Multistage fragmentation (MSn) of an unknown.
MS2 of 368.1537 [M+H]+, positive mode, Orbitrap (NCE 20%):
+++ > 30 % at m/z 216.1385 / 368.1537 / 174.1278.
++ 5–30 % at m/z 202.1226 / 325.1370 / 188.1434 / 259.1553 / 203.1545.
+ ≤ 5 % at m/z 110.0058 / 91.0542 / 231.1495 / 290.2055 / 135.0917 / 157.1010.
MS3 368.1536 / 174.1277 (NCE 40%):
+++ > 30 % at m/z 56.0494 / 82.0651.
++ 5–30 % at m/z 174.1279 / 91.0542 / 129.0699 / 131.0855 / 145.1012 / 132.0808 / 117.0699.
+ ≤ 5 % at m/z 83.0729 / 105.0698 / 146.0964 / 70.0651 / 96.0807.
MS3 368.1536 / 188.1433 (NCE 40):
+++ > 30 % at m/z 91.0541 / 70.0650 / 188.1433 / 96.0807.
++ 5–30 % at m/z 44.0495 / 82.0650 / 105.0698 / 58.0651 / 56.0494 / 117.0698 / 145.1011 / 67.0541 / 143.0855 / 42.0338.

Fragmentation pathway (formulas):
C19H22N5OS+, minus C7H6N4OS gives C12H16N+
C19H22N5OS+, minus C6H4N4OS gives C13H18N+
- Based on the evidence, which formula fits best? C19H21N5OS
- Annotation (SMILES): c1(-c2ccsc2)nnnn1CC(=O)N1CCC(Cc2ccccc2)CC1
